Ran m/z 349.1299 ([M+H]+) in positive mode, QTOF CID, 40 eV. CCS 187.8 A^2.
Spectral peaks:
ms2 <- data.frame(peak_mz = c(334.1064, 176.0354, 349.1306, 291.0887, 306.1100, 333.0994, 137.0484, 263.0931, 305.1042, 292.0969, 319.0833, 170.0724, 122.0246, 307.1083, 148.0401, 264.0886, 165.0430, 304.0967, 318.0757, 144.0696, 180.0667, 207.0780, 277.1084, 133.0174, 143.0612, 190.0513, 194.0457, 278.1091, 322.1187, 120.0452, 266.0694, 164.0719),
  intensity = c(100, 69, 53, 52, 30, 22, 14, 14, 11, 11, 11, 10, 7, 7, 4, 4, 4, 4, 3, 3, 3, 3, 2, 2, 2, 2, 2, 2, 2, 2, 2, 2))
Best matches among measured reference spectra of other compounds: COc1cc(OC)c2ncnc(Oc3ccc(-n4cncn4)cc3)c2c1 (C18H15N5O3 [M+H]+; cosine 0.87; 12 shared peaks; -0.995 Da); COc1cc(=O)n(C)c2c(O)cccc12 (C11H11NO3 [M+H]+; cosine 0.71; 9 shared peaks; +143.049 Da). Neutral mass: 348.1222. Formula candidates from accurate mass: C19H16N4O3 (+1.1 ppm), C12H22ClN6O2P (-1.2 ppm), C17H15F3N4O (+8.1 ppm); 89 CHNOPSFCl formulas within 10 ppm. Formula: C19H16N4O3. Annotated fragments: 334.1064 C18H14N4O3+; 333.0994 C18H13N4O3+; 319.0833 C17H11N4O3+; 318.0757 C17H10N4O3+; 305.1042 C17H13N4O2+; 291.0887 C16H11N4O2+; 264.0886 C16H12N2O2+; 176.0354 C9H6NO3+. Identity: 6,8-dimethoxy-4-[4-(1H-pyrazol-1-yl)phenoxy]quinazoline. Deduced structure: COc1cc(OC)c2ncnc(Oc3ccc(-n4cccn4)cc3)c2c1.
